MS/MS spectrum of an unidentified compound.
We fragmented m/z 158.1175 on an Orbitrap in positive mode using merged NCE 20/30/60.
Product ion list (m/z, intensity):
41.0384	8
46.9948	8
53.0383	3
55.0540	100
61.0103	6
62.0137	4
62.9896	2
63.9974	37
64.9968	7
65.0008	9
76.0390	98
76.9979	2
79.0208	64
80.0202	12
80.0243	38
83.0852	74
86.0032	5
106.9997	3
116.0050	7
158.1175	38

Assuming [M+H]+, what neutral mass results? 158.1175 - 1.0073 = 157.1102 Da.
Which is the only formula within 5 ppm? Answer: C8H15NO2 (-0.4 ppm, RDBE 2).
Assigned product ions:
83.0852 C6H11+, loss of glycine (C2H5NO2)
76.0390 C2H6NO2+, loss of C6H10
55.0540 C4H7+, loss of C4H9NO2
41.0384 C3H5+, loss of C5H11NO2
Hit: N-cyclohexylglycine, C8H15NO2, OC(=O)CNC1CCCCC1
